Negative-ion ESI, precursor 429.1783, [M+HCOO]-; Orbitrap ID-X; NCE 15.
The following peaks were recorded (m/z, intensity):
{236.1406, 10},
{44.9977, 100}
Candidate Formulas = C20H24N4O4 (+0.9 ppm), C16H28F3N2O3P (+2.9 ppm), C14H25N8O3P (+3.6 ppm), C10H25FN10O3S (-3.9 ppm); 41 CHNOPSFCl formulas within 5 ppm
Formula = C20H24N4O4
Smiles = O=C(NCC1CC1)C1CCCN(C(=O)Cn2nc(-c3ccccc3)oc2=O)C1
